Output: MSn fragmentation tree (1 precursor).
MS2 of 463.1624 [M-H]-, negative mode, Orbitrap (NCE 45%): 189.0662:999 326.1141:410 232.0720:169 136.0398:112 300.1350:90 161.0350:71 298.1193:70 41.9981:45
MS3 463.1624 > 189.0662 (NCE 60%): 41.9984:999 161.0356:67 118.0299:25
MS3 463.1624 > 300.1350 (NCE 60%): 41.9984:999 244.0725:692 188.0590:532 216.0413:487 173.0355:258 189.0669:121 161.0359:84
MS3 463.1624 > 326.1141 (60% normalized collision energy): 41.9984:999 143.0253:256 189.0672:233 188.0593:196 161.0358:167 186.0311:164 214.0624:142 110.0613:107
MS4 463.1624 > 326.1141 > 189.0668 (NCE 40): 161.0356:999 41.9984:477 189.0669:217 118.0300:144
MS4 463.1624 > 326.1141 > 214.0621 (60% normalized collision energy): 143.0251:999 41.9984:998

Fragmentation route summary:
C24H23N4O6- -(C14H14N2O4)-> C10H9N2O2-
C24H23N4O6- -(C8H5NO3)-> C16H18N3O3-
C24H23N4O6- -(C7H7NO2)-> C17H16N3O4- -(C7H7NO2)-> C10H9N2O2-
C24H23N4O6- -(C7H7NO2)-> C17H16N3O4- -(C6H8O2)-> C11H8N3O2-
1. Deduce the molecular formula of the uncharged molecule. C24H24N4O6
2. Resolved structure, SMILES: [nH]1c(=O)n(CC)c(=O)c2ccc(C(=O)N3CCC(C(=O)Nc4ccc5c(c4)OCO5)CC3)cc12
